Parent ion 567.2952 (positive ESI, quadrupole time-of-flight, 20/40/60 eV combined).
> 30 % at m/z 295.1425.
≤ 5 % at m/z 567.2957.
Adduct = [2M+Na]+
Neutral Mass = 272.1525
Formula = C16H20N2O2
